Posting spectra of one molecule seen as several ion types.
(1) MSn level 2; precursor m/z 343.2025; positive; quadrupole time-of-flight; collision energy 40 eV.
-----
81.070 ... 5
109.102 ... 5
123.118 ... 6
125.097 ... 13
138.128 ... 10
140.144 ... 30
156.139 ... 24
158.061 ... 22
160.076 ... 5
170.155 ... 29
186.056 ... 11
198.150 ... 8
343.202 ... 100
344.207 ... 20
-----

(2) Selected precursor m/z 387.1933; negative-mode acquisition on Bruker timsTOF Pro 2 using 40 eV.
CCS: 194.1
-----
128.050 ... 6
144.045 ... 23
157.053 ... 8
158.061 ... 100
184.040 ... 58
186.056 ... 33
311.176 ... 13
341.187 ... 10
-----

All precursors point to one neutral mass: 342.1952 from 343.2025 as [M+H]+; 342.1951 from 387.1933 as [M+HCOO]-.
- What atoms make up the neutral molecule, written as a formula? C20H26N2O3
- Fragmentation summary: from the [M+H]+ precursor, 170.155 C10H20NO+; 158.061 C10H8NO+; 156.139 C9H18NO+; 140.144 C9H18N+; 125.097 C8H13O+
- Resolved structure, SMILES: CC(C)C1(CO)CCCN(C(=O)Cn2ccc(=O)c3ccccc32)C1
